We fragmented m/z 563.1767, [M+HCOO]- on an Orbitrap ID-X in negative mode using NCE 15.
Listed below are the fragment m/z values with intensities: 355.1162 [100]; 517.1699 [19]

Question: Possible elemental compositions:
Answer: C26H30O11 (-0.6 ppm), C20H31N4O10P (+1.4 ppm), C18H36FN4O6PS2 (-2.5 ppm); 230 CHNOPSFCl formulas within 5 ppm
Question: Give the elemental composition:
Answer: C26H30O11
Question: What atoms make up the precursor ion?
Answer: C27H31O13-
Question: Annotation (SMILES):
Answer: CC(C)=CCc1c(OC2OC(CO)C(O)C(O)C2O)cc(O)c2c1OC(c1ccc(O)cc1)C(O)C2=O
Question: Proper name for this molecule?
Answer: Phellamurin
Question: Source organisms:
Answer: Phellodendron amurense, Phellodendron chinense, Epimedium pubescens
